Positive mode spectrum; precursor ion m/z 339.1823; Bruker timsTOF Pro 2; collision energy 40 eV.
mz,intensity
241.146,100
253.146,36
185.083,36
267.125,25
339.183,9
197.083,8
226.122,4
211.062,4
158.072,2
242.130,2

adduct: [M+H]+
neutral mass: 338.1743
candidate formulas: C16H31FO2S2 (+0.2 ppm), C19H22N4O2 (+2.2 ppm), C11H27ClN8S (-5.2 ppm); 38 CHNOPSFCl formulas within 10 ppm
formula: C19H22N4O2
fragments: 267.125 C15H15N4O+; 253.146 C15H17N4+; 241.146 C14H17N4+; 211.062 C11H7N4O+; 197.083 C11H9N4+; 185.083 C10H9N4+
groups: amide, nitrile, benzene ring, pyrazole
smiles: CC(C)(C)c1cc(NC(=O)C2CCOC2)n(-c2ccc(C#N)cc2)n1
